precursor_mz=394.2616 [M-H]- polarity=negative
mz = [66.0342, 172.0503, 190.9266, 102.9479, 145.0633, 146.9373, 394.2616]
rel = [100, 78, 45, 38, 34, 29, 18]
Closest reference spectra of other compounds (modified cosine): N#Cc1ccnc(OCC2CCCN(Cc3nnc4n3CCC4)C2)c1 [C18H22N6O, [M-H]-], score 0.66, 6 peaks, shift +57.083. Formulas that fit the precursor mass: C15H35ClFN9 (+0.2 ppm), C23H33N5O (+0.9 ppm), C15H37N7O3S (+2.6 ppm), C21H38N3O2P (-3.3 ppm); 14 CHNOPSFCl formulas within 5 ppm. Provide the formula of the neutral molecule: C23H33N5O. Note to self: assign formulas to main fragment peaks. 172.0503 C9H6N3O-, 145.0633 C8H7N3-, 66.0342 C4H4N-. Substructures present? amide, tertiary amine, benzene ring, imidazole. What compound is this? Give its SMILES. Cc1nc2cc(NC(=O)C(CC(C)C)n3cccc3)ccc2n1CCCN(C)C. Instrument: Orbitrap ID-X. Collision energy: NCE 20/45/60 merged.
